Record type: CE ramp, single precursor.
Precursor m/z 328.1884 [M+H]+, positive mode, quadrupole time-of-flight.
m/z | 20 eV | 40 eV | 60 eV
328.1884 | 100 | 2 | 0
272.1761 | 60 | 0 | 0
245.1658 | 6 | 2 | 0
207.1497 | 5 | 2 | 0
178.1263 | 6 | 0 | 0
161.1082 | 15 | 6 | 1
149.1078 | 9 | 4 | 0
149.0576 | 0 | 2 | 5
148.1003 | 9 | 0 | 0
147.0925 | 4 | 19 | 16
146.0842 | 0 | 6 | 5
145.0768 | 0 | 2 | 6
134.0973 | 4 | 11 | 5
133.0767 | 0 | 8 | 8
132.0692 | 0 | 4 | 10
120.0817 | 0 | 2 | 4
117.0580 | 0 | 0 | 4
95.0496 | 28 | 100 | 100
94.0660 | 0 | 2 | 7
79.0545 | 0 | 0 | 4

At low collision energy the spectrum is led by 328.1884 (C16H22N7O+); at high energy, 95.0496 (C6H7O+) takes over.
- Empirical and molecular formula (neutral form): C16H21N7O
- Structure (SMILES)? CC1(CNC(=O)C2=CCCC2)CCN(c2ccc3nnnn3n2)C1
